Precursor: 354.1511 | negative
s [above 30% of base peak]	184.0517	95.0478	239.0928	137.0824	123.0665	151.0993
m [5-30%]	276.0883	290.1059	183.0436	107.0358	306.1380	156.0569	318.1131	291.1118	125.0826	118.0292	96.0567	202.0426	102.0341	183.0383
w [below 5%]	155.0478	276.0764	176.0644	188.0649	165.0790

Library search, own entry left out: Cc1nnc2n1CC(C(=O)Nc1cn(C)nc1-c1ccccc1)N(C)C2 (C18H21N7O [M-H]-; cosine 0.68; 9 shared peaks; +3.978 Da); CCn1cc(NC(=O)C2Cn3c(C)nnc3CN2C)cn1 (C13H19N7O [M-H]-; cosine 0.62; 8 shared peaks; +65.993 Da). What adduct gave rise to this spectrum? [M-H]-. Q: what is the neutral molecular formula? C17H18FN7O. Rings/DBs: 12. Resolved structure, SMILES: Cc1nnc2n1CC(C(=O)Nc1c[nH]nc1-c1ccccc1F)N(C)C2. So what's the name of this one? N-[3-(2-fluorophenyl)-1H-pyrazol-4-yl]-3,7-dimethyl-5H,6H,7H,8H-[1,2,4]triazolo[4,3-a]pyrazine-6-carboxamide. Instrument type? Bruker timsTOF Pro 2. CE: 40 eV. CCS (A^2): 196.7.
